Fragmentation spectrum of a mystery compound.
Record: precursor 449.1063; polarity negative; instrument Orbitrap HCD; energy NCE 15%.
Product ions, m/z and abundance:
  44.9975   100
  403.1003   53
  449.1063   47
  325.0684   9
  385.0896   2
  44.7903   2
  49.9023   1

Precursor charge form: [M+HCOO]-. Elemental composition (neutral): C21H21FO5S. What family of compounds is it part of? Carbohydrates and carbohydrate conjugates. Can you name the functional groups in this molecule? alcohol, benzene ring, thiophene, aryl fluoride. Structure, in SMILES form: OCC1OC(c2ccc(F)c(Cc3cc4ccccc4s3)c2)C(O)C(O)C1O. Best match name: Ipragliflozin.
